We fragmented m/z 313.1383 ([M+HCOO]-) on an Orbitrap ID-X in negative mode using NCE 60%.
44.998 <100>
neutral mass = 268.1399
formula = C11H19F3N2O2
smiles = CCC1(O)CN(C(=O)NC(C(C)C)C(F)(F)F)C1
